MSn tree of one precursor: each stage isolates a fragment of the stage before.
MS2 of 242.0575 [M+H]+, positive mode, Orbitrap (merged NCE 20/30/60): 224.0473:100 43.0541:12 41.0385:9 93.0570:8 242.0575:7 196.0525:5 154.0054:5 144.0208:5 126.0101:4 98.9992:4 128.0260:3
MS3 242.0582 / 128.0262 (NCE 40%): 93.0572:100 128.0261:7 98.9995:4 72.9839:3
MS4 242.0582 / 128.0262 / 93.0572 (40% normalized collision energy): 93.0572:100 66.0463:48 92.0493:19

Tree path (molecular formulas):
C11H13ClNO3+, minus C5H6O3 gives C6H7ClN+, minus Cl gives C6H7N+
Q: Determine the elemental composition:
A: C11H12ClNO3
Q: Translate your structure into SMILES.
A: C(=O)(Nc1ccc(Cl)c(C(=O)O)c1)C(C)C
